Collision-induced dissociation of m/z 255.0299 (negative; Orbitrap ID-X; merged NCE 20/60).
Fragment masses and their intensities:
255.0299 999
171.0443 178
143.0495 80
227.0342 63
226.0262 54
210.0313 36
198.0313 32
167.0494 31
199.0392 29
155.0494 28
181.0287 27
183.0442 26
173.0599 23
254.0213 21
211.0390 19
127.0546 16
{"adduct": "[M-H]-", "formula": "C14H8O5", "smiles": "O=C1c2ccccc2C(=O)c2c1cc(O)c(O)c2O", "name": "Anthragallol", "reported_from": "Rubia tinctorum, Coprosma lucida"}
